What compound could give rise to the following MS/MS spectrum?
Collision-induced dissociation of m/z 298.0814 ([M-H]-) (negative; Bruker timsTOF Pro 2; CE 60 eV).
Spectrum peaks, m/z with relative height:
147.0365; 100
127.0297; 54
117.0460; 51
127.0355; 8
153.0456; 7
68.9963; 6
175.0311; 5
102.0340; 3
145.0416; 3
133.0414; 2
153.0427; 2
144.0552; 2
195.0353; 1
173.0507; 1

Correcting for [M-H]-, the parent compound comes out at 298.0814 + 1.0073 = 299.0887 Da.
Accurate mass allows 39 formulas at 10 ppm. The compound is C13H12F3N3O2 (+1.7 ppm, 8 rings plus double bonds).
Fragment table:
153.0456 C10H5N2-, loss of C3H6F3NO2
147.0365 C8H4FN2-, loss of C5H7F2NO2
127.0297 C8H3N2-, loss of C5H8F3NO2
117.0460 C7H5N2-, loss of C6H6F3NO2
68.9963 CF3-, loss of C12H11N3O2
Rough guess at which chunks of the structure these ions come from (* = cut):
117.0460 *CNc1ccccc1N*
68.9963 *C(F)(F)F
Pretty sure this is Cc1cc(C(=O)Nc2ccccc2NCC(F)(F)F)on1 - formula checks out as C13H12F3N3O2.
